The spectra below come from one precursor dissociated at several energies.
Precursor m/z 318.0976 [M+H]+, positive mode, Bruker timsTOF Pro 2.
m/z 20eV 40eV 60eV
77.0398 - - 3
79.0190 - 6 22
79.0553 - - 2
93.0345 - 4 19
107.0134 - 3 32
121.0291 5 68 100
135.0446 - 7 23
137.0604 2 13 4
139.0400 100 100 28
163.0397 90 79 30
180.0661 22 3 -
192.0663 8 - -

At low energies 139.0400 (C7H7O3+) dominates the spectrum; 121.0291 (C7H5O2+) does so at high energies.
1. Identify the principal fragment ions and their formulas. 180.0661 C9H10NO3+; 163.0397 C9H7O3+; 139.0400 C7H7O3+; 137.0604 C8H9O2+; 135.0446 C8H7O2+; 121.0291 C7H5O2+; 107.0134 C6H3O2+; 93.0345 C6H5O+
2. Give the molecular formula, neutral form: C16H15NO6
3. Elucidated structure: Cc1oc(CNC(=O)c2ccc3c(c2)OCCO3)cc1C(=O)O
